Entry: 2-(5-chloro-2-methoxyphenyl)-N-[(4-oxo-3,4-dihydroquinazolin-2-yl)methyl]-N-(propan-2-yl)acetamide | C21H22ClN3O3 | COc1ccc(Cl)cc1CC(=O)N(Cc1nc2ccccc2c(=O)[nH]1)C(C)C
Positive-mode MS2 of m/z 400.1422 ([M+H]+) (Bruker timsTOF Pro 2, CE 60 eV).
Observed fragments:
Dominant (> 30 %) | 147.056 [C8H7N2O+]	125.016 [C7H6Cl+]
Intermediate (5–30 %) | 176.082 [C9H10N3O+]	159.056 [C9H7N2O+]	155.026 [C8H8ClO+]	132.045	130.029 [C8H4NO+]	129.045 [C8H5N2+]	89.038 [C7H5+]	72.080 [C4H10N+]
Collision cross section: 188.8
